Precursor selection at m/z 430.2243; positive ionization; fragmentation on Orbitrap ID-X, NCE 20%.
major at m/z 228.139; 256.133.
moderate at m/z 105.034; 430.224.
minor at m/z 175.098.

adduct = [M+H]+
candidate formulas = C20H30F3N5S (-0.9 ppm), C25H27N5O2 (+1.3 ppm), C14H30ClF2N9O2 (-2.1 ppm), C15H34ClFN7O2P (-3.2 ppm); 44 CHNOPSFCl formulas within 5 ppm
formula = C25H27N5O2
smiles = Cn1cnnc1-c1cccc(NC(=O)C2CC3CCCCC3N2C(=O)c2ccccc2)c1
